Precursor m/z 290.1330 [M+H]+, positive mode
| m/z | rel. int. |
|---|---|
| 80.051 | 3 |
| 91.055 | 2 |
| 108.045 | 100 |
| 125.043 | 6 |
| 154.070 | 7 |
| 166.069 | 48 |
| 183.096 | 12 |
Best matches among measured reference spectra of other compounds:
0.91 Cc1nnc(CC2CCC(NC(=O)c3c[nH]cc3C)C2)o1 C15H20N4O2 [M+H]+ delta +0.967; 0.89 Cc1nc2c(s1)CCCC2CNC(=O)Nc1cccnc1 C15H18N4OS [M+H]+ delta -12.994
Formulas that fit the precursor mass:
C9H18F3N3O4 (+2.7 ppm), C13H24NO2PS (-2.8 ppm), C15H19N3OS (+2.9 ppm), C12H23N3OS2 (-8.8 ppm); 27 CHNOPSFCl formulas within 10 ppm
So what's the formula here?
C15H19N3OS
Which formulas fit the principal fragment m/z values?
183.096 C9H15N2S+, 166.069 C9H12NS+, 108.045 C6H6NO+
List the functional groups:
amide; thiazole
What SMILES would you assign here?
Cc1nc2c(s1)CCCC2CNC(=O)c1cc[nH]c1C
Instrument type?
Bruker timsTOF Pro 2
Energy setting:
40 eV
Collision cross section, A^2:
167.5
